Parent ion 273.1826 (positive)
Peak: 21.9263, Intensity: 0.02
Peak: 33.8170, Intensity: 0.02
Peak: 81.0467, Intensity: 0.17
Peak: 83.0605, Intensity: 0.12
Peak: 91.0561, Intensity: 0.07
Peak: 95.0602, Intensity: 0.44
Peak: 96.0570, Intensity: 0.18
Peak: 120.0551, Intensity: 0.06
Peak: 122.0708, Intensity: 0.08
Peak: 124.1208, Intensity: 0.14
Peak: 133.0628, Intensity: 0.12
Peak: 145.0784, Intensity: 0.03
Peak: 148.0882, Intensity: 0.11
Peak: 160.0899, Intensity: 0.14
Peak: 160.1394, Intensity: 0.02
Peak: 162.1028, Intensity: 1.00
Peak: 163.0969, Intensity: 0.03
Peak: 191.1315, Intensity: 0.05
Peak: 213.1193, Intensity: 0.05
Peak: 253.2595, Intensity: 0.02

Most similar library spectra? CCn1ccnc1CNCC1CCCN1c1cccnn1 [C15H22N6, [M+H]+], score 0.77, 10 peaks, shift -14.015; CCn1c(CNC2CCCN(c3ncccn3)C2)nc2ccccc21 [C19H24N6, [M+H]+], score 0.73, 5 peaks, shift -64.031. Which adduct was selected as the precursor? [M+H]+. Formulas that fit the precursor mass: C16H23F3 (+0.5 ppm), C14H20N6 (+1.4 ppm), C13H25ClN4 (-5.3 ppm), C13H24N2O4 (+6.3 ppm), C8H22F2N6O2 (-7.0 ppm); 8 CHNOPSFCl formulas within 10 ppm. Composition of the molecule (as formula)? C14H20N6. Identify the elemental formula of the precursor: C14H21N6+. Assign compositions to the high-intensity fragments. 162.1028 C9H12N3+, 148.0882 C8H10N3+, 133.0628 C7H7N3+, 122.0708 C6H8N3+, 96.0570 C4H6N3+, 95.0602 C5H7N2+, 83.0605 C4H7N2+, 81.0467 C4H5N2+. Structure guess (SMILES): Cn1ccnc1CNCC1CCCN1c1cccnn1. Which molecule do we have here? [(1-methyl-1H-imidazol-2-yl)methyl]({[1-(pyridazin-3-yl)pyrrolidin-2-yl]methyl})amine. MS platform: Bruker timsTOF Pro 2. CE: 40 eV. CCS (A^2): 159.2.
